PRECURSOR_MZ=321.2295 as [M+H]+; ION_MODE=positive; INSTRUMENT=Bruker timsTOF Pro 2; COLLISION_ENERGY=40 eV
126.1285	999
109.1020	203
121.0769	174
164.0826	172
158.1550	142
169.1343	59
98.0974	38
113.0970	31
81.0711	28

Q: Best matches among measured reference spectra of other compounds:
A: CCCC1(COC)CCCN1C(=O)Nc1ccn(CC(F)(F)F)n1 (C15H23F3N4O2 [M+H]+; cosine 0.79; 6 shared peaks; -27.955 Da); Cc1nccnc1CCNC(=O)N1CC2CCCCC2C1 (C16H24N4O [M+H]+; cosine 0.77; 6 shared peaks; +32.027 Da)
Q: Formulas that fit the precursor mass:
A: C14H29FN4O3 (-0.5 ppm), C10H28N10S (+1.0 ppm), C17H28N4O2 (+3.1 ppm), C10H25FN10O (+7.9 ppm), C12H26F2N8 (-8.2 ppm); 12 CHNOPSFCl formulas within 10 ppm
Q: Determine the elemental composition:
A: C17H28N4O2
Q: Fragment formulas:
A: 169.1343 C9H17N2O+, 164.0826 C8H10N3O+, 158.1550 C9H20NO+, 126.1285 C8H16N+, 121.0769 C7H9N2+, 113.0970 C7H13O+, 109.1020 C8H13+, 98.0974 C6H12N+
Q: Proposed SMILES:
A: CCCC1(COC)CCCN1C(=O)NC1CCc2[nH]ncc2C1
